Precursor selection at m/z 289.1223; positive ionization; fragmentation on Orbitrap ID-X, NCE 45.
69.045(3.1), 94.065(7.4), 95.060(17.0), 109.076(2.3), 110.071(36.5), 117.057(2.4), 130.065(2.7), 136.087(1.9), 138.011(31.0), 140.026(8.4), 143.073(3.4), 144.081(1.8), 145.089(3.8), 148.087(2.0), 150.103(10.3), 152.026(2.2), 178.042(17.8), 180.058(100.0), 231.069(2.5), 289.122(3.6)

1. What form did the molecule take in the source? [M+H]+
2. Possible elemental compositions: C20H16O2 (0.0 ppm), C9H21FN2O5S (-1.7 ppm), C15H17ClN4 (+2.9 ppm), C11H22ClFO5 (+3.6 ppm); 19 CHNOPSFCl formulas within 5 ppm
3. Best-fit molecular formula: C15H17ClN4
4. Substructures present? aniline nitrogen; benzene ring; pyrrolidine; pyrimidine; aryl chloride
5. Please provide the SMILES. Cc1nccc(NC2CCN(c3ccc(Cl)cc3)C2)n1
